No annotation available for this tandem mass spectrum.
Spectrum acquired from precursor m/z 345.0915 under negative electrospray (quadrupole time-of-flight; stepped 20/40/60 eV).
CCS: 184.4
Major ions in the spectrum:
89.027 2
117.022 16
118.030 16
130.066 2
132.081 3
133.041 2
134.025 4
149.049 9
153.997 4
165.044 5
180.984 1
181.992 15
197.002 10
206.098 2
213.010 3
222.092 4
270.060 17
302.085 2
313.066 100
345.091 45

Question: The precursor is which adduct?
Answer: [M-H]-
Question: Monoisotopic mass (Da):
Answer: 346.0987
Question: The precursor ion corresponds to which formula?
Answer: C17H17N2O4S-
Question: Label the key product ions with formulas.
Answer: 313.066 C16H13N2O3S-, 270.060 C15H12NO2S-, 181.992 C7H4NO3S-, 118.030 C7H4NO-, 117.022 C7H3NO-
Question: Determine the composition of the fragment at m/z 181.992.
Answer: C7H4NO3S-
Question: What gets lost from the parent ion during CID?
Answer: CH4O (methanol) to 313.066
Question: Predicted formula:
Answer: C17H18N2O4S
Question: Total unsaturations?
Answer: 10
Question: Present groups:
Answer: methoxy, sulfonamide, carbamate, benzene ring
Question: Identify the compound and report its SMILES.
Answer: COC(=O)Nc1ccc(S(=O)(=O)NCC2Cc3ccccc32)cc1
Question: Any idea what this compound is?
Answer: methyl N-{4-[({bicyclo[4.2.0]octa-1,3,5-trien-7-yl}methyl)sulfamoyl]phenyl}carbamate
